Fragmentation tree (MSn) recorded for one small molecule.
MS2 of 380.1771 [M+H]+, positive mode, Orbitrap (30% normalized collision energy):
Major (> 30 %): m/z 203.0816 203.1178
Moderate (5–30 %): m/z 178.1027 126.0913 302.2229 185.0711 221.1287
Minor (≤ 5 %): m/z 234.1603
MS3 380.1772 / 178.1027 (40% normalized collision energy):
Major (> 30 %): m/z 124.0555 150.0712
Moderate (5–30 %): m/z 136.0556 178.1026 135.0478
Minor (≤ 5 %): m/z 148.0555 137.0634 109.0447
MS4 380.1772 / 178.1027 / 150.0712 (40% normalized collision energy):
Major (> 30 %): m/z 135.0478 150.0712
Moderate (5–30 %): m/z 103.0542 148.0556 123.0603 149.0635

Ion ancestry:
C22H23FN3O2+, minus C11H10N2O2 gives C11H13FN+, minus C2H4 gives C9H9FN+
formula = C22H22FN3O2
smiles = Fc1cccc2c1C1(CCC1)CN2C(=O)CCCc1ccc2[nH]c(=O)[nH]c2c1
